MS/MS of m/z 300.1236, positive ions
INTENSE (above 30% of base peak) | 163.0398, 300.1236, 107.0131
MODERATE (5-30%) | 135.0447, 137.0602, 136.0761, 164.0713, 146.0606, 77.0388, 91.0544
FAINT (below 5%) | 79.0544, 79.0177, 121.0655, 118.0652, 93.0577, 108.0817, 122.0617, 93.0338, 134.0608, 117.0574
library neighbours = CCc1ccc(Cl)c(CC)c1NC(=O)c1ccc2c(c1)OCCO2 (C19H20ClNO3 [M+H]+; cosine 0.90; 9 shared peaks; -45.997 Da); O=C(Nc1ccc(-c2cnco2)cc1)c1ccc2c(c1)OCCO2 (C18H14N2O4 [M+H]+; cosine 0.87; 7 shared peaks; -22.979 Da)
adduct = [M+H]+
neutral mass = 299.1158
formula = C17H17NO4
rdbe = 10
smiles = CCc1cc(O)ccc1NC(=O)c1ccc2c(c1)OCCO2
name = N-(2-ethyl-4-hydroxyphenyl)-2,3-dihydro-1,4-benzodioxine-6-carboxamide
instrument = Bruker timsTOF Pro 2
collision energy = 20/40/60 eV combined
ccs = 171.5
